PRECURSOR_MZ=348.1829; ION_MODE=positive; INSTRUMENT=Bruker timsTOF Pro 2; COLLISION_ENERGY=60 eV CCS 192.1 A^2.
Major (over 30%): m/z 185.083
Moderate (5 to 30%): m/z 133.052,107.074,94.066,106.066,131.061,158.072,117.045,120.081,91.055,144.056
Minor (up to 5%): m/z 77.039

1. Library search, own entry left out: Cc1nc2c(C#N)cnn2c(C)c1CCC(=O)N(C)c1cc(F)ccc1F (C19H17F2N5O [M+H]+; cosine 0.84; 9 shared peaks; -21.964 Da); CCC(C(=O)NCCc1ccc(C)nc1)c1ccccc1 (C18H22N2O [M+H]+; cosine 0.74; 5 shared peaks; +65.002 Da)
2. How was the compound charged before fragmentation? [M+H]+
3. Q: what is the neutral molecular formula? C20H21N5O
4. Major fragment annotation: 185.083 C10H9N4+; 107.074 C7H9N+; 106.066 C7H8N+
5. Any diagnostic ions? 77.039 = phenyl
6. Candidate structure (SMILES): Cc1ccc(N(C)C(=O)CCc2c(C)nc3c(C#N)cnn3c2C)cc1
